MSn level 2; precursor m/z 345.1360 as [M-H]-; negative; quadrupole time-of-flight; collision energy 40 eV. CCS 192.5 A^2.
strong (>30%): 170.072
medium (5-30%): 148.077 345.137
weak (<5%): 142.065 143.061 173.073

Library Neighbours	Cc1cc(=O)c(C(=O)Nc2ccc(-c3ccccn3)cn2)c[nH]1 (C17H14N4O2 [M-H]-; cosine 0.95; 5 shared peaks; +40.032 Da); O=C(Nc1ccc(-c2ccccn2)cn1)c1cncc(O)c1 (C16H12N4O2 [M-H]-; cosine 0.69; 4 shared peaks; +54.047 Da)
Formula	C20H18N4O2
Rdbe	14
Smiles	O=C(Nc1ccc(-c2ccccc2)nn1)c1cc2c([nH]c1=O)CCCC2
